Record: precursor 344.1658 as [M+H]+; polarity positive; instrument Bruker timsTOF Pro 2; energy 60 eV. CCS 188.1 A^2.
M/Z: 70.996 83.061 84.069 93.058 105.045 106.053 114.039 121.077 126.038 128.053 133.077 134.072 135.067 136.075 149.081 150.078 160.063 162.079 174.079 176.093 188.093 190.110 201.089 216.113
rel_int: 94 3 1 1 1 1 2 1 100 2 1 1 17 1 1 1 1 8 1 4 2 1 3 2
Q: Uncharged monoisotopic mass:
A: 343.1579
Q: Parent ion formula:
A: C16H22N7S+
Q: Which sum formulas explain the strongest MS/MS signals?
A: 201.089 C9H9N6+, 176.093 C8H10N5+, 162.079 C7H8N5+, 135.067 C6H7N4+, 126.038 C6H8NS+
Q: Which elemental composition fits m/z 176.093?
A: C8H10N5+
Q: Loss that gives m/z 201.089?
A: C7H13NS
Q: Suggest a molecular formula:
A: C16H21N7S
Q: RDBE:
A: 10
Q: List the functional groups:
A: tertiary amine; aniline nitrogen; piperazine; thiazole
Q: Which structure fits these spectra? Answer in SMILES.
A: CCc1nc(CN2CCN(c3ccc4nc(C)nn4n3)CC2)cs1
